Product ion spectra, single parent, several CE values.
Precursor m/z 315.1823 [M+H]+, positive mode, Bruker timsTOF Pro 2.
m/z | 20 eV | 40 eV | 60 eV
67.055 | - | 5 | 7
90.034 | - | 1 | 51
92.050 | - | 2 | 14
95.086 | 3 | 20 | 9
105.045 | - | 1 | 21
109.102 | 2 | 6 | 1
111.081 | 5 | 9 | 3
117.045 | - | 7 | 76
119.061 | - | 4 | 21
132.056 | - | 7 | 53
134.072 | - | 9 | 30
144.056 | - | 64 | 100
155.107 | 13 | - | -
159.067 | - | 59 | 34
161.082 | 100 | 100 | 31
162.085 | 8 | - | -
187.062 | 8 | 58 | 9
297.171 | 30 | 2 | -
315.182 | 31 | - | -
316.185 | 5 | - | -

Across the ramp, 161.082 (C8H9N4+) is the base peak at the low end and 144.056 (C8H6N3+) at the high end.
Main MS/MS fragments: 297.171 C17H21N4O+, 187.062 C9H7N4O+, 161.082 C8H9N4+, 159.067 C8H7N4+, 155.107 C9H15O2+, 144.056 C8H6N3+, 95.086 C7H11+, 92.050 C6H6N+. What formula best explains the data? C17H22N4O2. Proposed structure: C(C(=O)Nc1cccc(-c2nnc[nH]2)c1)C1CCOC(CC)C1. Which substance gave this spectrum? 2-(2-ethyloxan-4-yl)-N-[3-(4H-1,2,4-triazol-3-yl)phenyl]acetamide.
